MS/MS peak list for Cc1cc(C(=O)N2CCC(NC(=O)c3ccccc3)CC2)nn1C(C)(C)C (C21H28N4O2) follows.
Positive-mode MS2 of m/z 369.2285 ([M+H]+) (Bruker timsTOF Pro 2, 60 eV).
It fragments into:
mass = [109.040, 105.034, 77.039, 84.081];
rel = [1000, 524, 360, 66];
label = ["C5H5N2O+", "C7H5O+", "C6H5+", "C5H10N+"]
